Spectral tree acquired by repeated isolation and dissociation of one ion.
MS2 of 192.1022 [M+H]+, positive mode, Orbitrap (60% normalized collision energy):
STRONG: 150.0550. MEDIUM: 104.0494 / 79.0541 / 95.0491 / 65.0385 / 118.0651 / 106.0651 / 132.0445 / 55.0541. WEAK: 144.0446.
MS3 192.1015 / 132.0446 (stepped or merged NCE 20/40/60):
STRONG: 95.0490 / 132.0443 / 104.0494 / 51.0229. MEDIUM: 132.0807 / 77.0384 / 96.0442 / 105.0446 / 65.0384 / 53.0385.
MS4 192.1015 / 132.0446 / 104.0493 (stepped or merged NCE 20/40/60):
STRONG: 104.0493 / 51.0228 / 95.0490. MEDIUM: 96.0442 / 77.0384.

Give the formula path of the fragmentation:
C11H14NO2+, minus C3H8O gives C8H6NO+, minus CO gives C7H6N+
Q: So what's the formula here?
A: C11H13NO2
Q: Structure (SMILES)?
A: O=C(O)c1cccc(N2CCCC2)c1
